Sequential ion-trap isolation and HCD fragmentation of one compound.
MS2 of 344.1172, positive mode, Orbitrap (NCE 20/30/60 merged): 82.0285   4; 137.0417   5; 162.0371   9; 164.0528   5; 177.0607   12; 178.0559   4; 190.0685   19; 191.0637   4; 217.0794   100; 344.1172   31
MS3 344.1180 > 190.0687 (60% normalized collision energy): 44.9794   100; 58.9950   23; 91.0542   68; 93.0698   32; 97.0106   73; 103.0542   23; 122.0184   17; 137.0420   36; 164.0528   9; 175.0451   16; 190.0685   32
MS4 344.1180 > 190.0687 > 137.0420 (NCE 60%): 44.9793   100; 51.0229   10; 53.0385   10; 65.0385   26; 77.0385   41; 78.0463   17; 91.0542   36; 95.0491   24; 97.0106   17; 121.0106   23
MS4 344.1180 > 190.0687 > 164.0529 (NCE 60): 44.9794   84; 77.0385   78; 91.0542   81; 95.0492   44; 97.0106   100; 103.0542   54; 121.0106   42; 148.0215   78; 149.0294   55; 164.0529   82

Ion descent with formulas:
C16H18N5O2S+ -(C5H6N4O2)-> C11H12NS+ -(C3H3N)-> C8H9S+
C16H18N5O2S+ -(C5H6N4O2)-> C11H12NS+ -(C2H2)-> C9H10NS+
Which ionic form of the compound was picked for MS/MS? [M+H]+. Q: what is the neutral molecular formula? C16H17N5O2S. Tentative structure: Cc1ccc(C)c2sc(N3CC(OC(=O)c4cn(C)nn4)C3)nc12.
